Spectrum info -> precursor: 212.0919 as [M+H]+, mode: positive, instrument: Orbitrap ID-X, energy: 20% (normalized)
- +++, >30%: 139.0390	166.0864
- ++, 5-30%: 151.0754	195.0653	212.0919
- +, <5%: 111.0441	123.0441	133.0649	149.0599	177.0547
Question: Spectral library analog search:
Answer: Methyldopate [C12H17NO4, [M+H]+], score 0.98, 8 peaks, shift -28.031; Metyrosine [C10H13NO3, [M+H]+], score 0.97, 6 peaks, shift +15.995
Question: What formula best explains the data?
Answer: C10H13NO4
Question: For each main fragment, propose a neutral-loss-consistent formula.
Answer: 195.0653 C10H11O4+, 166.0864 C9H12NO2+, 151.0754 C9H11O2+, 123.0441 C7H7O2+
Question: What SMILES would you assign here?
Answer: CC(N)(Cc1ccc(O)c(O)c1)C(=O)O
Question: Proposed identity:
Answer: methyldopa
